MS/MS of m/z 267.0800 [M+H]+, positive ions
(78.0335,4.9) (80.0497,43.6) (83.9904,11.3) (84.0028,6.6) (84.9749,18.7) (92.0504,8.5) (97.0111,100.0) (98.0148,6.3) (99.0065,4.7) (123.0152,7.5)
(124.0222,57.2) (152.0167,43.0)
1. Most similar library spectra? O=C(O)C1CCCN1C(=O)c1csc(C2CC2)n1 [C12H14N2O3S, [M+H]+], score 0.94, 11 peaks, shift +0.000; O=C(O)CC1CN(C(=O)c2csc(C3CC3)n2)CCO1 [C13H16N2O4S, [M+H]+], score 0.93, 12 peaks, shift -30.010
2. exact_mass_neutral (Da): 266.0725
3. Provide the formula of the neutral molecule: C12H14N2O3S
4. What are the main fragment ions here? 152.0167 C7H6NOS+; 124.0222 C6H6NS+; 123.0152 C6H5NS+; 99.0065 C4H3O3+; 83.9904 C3H2NS+; 80.0497 C5H6N+; 78.0335 C5H4N+
5. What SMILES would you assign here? O=C(O)CN(C(=O)c1csc(C2CC2)n1)C1CC1
6. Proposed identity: 2-[N-cyclopropyl-1-(2-cyclopropyl-1,3-thiazol-4-yl)formamido]acetic acid
7. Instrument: Bruker timsTOF Pro 2
8. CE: 60 eV
9. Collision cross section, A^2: 158.6
